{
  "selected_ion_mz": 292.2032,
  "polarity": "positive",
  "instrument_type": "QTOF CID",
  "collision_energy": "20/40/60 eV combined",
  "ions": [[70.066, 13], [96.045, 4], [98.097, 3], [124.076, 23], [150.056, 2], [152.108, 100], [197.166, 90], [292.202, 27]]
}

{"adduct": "[M+H]+", "neutral_mass": "291.1947", "precursor_ion": "C16H26N3O2+", "fragments": "197.166 C11H21N2O+; 152.108 C9H14NO+; 124.076 C7H10NO+; 96.045 C5H6NO+; 70.066 C4H8N+", "diagnostic_ions": "70.066 = pyrrolinium (proline/pyrrolidine immonium)", "formula": "C16H25N3O2", "rdbe": "6", "groups": "amide; tertiary amine; pyridine; pyrrolidine", "smiles": "CN(C)CCC1CCCN1C(=O)CCn1ccccc1=O"}
